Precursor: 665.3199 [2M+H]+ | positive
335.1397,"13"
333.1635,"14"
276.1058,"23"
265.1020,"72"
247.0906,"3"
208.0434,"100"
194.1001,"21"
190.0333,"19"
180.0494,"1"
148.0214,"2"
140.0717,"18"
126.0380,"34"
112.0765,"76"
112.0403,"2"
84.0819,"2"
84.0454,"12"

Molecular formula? C18H24N2O2S. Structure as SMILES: S(c1ccccc1NC(=O)C1CC(=O)N(CC)C1)C1CCCC1. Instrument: Bruker timsTOF Pro 2. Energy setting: 60 eV. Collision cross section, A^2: 258.2.
